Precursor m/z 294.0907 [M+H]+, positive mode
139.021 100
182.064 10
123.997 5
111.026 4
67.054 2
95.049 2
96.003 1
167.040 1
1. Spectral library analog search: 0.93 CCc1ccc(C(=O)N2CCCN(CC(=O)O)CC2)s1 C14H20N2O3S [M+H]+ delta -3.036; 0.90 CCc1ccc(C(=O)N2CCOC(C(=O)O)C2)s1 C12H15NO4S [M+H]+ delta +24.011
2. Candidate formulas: C13H15N3O3S (0.0 ppm), C11H9F2N7O (-0.8 ppm), C8H18F2NO6P (-1.9 ppm); 23 CHNOPSFCl formulas within 5 ppm
3. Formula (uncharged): C13H15N3O3S
4. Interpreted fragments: 182.064 C9H12NOS+, 139.021 C7H7OS+, 111.026 C6H7S+
5. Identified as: 1-{2-[(5-ethylthiophen-2-yl)formamido]ethyl}-1H-imidazole-4-carboxylic acid
6. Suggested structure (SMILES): CCc1ccc(C(=O)NCCn2cnc(C(=O)O)c2)s1
7. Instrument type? Orbitrap ID-X
8. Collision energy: NCE 60%
